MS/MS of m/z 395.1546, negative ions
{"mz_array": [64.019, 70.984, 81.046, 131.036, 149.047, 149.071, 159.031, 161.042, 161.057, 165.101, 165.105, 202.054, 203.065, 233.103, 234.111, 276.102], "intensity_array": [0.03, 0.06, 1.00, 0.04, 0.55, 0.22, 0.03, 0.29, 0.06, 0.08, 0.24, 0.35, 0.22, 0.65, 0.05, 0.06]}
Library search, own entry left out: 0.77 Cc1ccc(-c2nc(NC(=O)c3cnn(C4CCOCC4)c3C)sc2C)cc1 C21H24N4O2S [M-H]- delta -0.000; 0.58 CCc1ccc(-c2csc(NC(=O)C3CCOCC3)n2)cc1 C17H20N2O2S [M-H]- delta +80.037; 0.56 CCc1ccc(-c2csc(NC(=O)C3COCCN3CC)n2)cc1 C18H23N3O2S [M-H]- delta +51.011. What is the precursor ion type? [M-H]-. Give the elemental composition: C21H24N4O2S. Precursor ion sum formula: C21H23N4O2S-. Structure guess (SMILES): CCc1ccc(-c2csc(NC(=O)c3cnn(C4CCOCC4)c3C)n2)cc1. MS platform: Bruker timsTOF Pro 2. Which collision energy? 60 eV. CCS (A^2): 213.3.
